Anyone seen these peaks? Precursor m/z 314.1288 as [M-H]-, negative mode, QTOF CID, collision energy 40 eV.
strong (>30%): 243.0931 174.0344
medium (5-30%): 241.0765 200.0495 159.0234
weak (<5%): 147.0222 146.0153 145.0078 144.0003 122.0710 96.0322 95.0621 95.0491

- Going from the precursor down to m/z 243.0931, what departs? C3H5NO
- Neutral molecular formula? C12H21N5O3S
- How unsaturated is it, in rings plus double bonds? 5
- What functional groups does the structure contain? sulfonamide; urea; pyrrolidine; imidazole
- What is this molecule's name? 3-(1,2-dimethyl-1H-imidazole-4-sulfonamido)-N-ethylpyrrolidine-1-carboxamide
- Report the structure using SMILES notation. CCNC(=O)N1CCC(NS(=O)(=O)c2cn(C)c(C)n2)C1
